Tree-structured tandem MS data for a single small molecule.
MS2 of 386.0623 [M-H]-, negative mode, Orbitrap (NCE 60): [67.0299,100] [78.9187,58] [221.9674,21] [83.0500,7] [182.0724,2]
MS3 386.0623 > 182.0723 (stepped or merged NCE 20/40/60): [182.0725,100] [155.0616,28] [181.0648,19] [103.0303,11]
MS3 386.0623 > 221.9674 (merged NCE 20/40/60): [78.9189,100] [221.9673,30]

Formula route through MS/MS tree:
C17H17BrN5O- -(C6H9BrN2O)-> C11H8N3-
C17H17BrN5O- -(C9H12N2O)-> C8H5BrN3-
FORMULA: C17H18BrN5O
SMILES: OC1CC(Cn2ccnc2)CC1Nc1nccc2c(Br)cncc12
